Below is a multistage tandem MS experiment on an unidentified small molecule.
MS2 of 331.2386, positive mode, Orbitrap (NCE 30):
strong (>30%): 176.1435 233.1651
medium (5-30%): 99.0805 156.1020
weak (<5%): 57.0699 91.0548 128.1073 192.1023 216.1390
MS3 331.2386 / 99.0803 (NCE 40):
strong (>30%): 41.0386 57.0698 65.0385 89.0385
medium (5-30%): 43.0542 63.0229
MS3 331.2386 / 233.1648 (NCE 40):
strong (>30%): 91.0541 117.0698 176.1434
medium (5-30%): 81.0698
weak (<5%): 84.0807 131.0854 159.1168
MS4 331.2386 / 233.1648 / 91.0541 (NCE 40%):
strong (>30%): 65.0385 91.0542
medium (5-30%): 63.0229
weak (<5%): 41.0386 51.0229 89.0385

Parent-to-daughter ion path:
C20H31N2O2+, minus C14H20N2O gives C6H11O+
C20H31N2O2+, minus C6H10O gives C14H21N2O+, minus C7H14N2O gives C7H7+
{"adduct": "[M+H]+", "formula": "C20H30N2O2", "smiles": "CC(C)(C)CC(=O)NCC(=O)N1CCCC1CCc1ccccc1"}
